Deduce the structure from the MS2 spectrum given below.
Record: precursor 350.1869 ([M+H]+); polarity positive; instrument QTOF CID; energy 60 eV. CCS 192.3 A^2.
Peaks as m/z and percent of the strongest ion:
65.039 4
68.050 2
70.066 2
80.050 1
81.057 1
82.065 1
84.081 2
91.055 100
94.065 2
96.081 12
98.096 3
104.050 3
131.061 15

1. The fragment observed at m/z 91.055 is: C7H7+
2. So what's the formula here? C21H23N3O2
3. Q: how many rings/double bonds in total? 12
4. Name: 2-[4-(benzyloxy)piperidin-1-yl]-N-(2-cyanophenyl)acetamide
5. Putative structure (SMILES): C(OC1CCN(CC(=O)Nc2ccccc2C#N)CC1)c1ccccc1
